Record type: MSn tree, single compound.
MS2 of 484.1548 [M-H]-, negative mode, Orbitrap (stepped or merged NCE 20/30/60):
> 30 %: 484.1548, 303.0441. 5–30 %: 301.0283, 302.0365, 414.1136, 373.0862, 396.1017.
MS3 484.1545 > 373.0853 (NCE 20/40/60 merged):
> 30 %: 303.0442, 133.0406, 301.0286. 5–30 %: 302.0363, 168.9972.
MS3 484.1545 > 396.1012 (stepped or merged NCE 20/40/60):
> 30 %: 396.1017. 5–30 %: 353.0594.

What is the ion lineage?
C24H24ClFN5O3- -(C3H10FNO2)-> C21H14ClN4O-
Chemical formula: C24H25ClFN5O3
Propose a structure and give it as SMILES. CN(C)CC=CC(=O)Nc1cc2c(Nc3ccc(F)c(Cl)c3)ncnc2cc1OC1CCOC1
Proposed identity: Afatinib
